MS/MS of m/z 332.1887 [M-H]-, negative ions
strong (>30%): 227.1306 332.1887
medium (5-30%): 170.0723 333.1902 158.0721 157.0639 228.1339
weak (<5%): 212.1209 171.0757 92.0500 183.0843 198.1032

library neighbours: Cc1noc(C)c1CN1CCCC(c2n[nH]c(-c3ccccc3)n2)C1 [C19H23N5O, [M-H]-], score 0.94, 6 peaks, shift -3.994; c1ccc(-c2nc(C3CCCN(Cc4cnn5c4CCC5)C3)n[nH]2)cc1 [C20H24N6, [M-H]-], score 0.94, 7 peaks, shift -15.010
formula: C20H23N5
smiles: c1ccc(-c2nc(C3CCCN(CCc4cccnc4)C3)n[nH]2)cc1
instrument: Bruker timsTOF Pro 2
collision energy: 20/40/60 eV combined
ccs: 183.5
